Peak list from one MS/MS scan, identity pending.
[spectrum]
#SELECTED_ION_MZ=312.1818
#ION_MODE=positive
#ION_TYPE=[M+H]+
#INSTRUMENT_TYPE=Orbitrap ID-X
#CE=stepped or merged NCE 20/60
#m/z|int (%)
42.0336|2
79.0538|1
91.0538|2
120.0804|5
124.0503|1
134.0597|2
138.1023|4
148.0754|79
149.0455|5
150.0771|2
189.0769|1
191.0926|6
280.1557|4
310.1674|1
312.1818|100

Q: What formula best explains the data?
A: C17H21N5O
Q: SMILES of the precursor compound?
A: CN(C)c1ccc(C(=O)Nc2cnc(N3CCCC3)nc2)cc1
Q: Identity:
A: 4-(DIMETHYLAMINO)-N-[2-(PYRROLIDIN-1-YL)PYRIMIDIN-5-YL]BENZAMIDE
